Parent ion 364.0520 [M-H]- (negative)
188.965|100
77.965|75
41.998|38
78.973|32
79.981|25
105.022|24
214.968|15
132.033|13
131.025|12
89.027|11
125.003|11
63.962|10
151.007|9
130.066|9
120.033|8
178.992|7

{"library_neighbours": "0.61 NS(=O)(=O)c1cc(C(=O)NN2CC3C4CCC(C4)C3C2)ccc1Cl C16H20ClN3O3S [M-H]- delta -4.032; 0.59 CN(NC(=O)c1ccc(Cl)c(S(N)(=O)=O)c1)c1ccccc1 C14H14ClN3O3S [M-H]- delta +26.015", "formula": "C16H16ClN3O3S", "precursor_ion": "C16H15ClN3O3S-", "smiles": "CC1Cc2ccccc2N1NC(=O)c1ccc(Cl)c(S(N)(=O)=O)c1", "name": "Indapamide", "instrument": "Orbitrap ID-X", "collision_energy": "60% (normalized)"}
